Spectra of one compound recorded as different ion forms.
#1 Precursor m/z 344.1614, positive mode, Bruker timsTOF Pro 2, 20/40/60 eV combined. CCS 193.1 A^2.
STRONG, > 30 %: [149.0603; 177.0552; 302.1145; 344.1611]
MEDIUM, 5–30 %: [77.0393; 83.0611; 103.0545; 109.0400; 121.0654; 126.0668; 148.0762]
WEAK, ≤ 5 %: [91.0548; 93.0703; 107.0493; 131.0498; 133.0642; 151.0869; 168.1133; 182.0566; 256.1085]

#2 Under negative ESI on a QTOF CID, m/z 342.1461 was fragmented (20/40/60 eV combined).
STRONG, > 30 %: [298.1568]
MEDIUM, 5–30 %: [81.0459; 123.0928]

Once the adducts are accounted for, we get 343.1541 from 344.1614 as [M+H]+; 343.1534 from 342.1461 as [M-H]-.
- Formula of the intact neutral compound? C18H21N3O4
- Base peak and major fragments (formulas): from the [M-H]- precursor, 298.1568 C17H20N3O2-, 123.0928 C7H11N2-, 81.0459 C4H5N2-
- Identified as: 2-(2,3-dihydro-1-benzofuran-5-yl)-2-{[5-methyl-1-(propan-2-yl)-1H-pyrazol-4-yl]formamido}acetic acid
- Annotated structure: Cc1c(C(=O)NC(C(=O)O)c2ccc3c(c2)CCO3)cnn1C(C)C
